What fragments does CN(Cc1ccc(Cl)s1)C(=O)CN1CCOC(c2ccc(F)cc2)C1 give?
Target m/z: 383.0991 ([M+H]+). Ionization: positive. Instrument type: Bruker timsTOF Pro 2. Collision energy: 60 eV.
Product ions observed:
130.972 999
109.046 159 C7H6F+
148.056 128 C9H7FN+
103.055 86
164.087 78 C10H11FN+
136.056 66 C8H7FN+
123.061 66 C8H8F+
Ion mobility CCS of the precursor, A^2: 191.8
